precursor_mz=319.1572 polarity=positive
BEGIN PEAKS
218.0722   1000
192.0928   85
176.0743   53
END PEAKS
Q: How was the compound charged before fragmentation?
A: [M+H]+
Q: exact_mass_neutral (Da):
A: 318.1492
Q: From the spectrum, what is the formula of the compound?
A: C16H19FN4O2
Q: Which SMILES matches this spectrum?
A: CC1(NC(=O)NCc2ccc(-n3ccnc3)c(F)c2)CCOC1
Q: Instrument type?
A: Orbitrap ID-X
Q: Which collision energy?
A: NCE 45
